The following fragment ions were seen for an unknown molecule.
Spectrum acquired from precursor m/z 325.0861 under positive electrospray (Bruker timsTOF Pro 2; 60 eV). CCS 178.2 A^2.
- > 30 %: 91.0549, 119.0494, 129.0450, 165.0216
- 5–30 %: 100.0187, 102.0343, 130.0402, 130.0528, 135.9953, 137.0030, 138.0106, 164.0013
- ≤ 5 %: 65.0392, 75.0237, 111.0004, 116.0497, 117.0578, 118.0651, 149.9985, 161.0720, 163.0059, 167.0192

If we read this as [M+H]+, the neutral should be 325.0861 - 1.0073 = 324.0788 Da.
Taking C17H13ClN4O from the 86 candidates at 10 ppm (+3.2 ppm error, RDBE 13).
Consistent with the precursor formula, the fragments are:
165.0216 C8H6ClN2+, loss of C9H8N2O
130.0528 C8H6N2+, loss of C9H8ClN2O
129.0450 C8H5N2+, loss of C9H9ClN2O
102.0343 C7H4N+, loss of C10H10ClN3O
91.0549 C7H7+, loss of C10H7ClN4O
Fragment-to-structure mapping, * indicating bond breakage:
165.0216 *CNc1ccc(Cl)c(C#N)c1
130.0528 *CNc1ccc(*)c(C#N)c1
129.0450 *CNc1ccc(*)c(C#N)c1
102.0343 *c1ccc(*)c(C#N)c1
Result: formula C17H13ClN4O, SMILES Cc1ccccc1-c1nnc(CNc2ccc(Cl)c(C#N)c2)o1
